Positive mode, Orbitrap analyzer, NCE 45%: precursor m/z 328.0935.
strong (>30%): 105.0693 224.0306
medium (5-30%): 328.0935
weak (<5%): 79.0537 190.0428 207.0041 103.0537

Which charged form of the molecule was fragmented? [M+H]+. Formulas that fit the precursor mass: C17H17N3S2 (-0.5 ppm), C12H9F4N7 (+2.0 ppm), C14H18NO6P (-2.9 ppm); 33 CHNOPSFCl formulas within 5 ppm. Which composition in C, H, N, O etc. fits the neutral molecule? C17H17N3S2. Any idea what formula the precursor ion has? C17H18N3S2+. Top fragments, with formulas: 224.0306 C9H10N3S2+, 105.0693 C8H9+, 79.0537 C6H7+. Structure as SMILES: Nc1nc(SCCc2ccccc2)nc2sc3c(c12)CCC3.
